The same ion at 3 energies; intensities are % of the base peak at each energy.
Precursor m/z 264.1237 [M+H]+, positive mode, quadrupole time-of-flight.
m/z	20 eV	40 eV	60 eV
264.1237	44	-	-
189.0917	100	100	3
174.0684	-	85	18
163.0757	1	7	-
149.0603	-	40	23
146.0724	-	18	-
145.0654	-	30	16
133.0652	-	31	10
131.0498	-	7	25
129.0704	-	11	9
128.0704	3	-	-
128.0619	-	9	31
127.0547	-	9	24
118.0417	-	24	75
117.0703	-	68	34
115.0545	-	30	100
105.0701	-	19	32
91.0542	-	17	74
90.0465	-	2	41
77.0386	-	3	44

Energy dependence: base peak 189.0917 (C12H13O2+) at low CE -> 115.0545 (C9H7+) at high CE.
Formula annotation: C14H17NO4
Assigned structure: O=C(O)CN1CCCC1c1cccc2c1OCCO2
Title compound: 2-[2-(2,3-dihydro-1,4-benzodioxin-5-yl)pyrrolidin-1-yl]acetic acid
